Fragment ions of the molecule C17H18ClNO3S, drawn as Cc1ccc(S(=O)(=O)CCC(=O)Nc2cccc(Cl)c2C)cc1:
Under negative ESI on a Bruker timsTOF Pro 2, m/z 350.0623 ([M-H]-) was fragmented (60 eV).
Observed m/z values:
intense, > 30 %: m/z 63.964, 91.056, 155.018
moderate, 5–30 %: m/z 107.051
